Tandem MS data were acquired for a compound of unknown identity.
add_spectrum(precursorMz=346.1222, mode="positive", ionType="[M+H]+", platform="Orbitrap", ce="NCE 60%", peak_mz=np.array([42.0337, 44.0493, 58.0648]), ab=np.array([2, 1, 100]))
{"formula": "C17H19N3O3S", "groups": "tertiary amine, aniline nitrogen, sulfonamide, benzene ring", "smiles": "Cc1ccc(S(=O)(=O)Nc2ccc3onc(CN(C)C)c3c2)cc1"}
